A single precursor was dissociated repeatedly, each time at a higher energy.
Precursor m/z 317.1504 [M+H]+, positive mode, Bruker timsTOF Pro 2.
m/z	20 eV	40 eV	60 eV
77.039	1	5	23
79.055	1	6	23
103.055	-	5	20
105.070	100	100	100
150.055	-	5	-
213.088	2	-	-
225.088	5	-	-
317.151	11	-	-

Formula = C17H20N2O4
Smiles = Cc1ccc(CN2CC(C(=O)NC3(C(=O)O)CC3)CC2=O)cc1
Name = 1-{1-[(4-methylphenyl)methyl]-5-oxopyrrolidine-3-amido}cyclopropane-1-carboxylic acid
